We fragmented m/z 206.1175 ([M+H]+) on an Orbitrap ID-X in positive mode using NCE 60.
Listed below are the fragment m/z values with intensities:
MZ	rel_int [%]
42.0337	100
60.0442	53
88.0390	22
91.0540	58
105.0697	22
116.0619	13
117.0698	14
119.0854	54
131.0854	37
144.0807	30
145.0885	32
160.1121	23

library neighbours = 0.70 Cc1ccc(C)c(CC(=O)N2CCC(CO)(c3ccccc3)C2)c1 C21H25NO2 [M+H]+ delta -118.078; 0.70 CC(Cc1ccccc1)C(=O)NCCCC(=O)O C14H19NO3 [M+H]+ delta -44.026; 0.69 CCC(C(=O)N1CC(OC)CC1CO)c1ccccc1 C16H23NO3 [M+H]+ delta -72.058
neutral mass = 205.1103
formula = C12H15NO2
precursor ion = C12H16NO2+
fragments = 131.0854 C10H11+, 119.0854 C9H11+, 91.0540 C7H7+, 60.0442 C2H6NO+, 42.0337 C2H4N+
neutral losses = C2H5NO2 (glycine) to 131.0854
groups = carboxylic acid; tertiary amine; benzene ring
name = 2-(5-methyl-1,2,3,4-tetrahydroisoquinolin-2-yl)acetic acid
smiles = C1Cc2c(C)cccc2CN1CC(=O)O
